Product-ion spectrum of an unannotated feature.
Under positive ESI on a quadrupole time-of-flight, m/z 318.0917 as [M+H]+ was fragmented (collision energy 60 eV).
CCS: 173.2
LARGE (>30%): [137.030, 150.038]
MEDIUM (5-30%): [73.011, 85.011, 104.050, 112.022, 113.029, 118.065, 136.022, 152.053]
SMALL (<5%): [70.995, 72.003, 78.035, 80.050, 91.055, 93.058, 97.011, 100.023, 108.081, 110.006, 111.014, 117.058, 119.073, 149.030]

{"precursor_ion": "C15H16N3O3S+", "formula": "C15H15N3O3S", "groups": "carboxylic acid, amide, pyridine, thiazole", "smiles": "Cc1cnc(C(NC(=O)c2cccc(C(=O)O)n2)C2CC2)s1", "name": "6-{[cyclopropyl(5-methyl-1,3-thiazol-2-yl)methyl]carbamoyl}pyridine-2-carboxylic acid"}
